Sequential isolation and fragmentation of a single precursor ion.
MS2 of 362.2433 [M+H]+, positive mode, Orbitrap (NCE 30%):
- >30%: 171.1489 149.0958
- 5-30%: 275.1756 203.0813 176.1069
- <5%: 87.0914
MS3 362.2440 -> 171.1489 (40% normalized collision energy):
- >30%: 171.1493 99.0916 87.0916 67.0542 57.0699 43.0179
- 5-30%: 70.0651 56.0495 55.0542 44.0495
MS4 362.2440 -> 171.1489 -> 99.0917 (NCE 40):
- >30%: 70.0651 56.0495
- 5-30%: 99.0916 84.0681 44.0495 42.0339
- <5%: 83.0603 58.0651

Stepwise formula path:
C20H32N3O3+ -(C11H13NO2)-> C9H19N2O+ -(C4H8O)-> C5H11N2+
Which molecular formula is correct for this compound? C20H31N3O3. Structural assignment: C1COCCC1N1CCN(C(=O)NC(C)c2cc(C)ccc2OC)CC1.
